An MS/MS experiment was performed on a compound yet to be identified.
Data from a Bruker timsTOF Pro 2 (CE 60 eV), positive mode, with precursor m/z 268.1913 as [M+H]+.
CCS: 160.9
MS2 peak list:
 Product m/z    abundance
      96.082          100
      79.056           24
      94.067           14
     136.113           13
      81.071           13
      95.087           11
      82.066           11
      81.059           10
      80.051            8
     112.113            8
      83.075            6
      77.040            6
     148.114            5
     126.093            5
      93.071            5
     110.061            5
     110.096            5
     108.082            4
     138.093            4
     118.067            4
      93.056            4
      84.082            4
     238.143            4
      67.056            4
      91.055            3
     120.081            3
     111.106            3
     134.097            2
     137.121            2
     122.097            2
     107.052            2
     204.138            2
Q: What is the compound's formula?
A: C15H25NO3
Q: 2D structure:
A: CCC1(C(=O)N2CCCC(CCC(=O)O)C2)CCC1
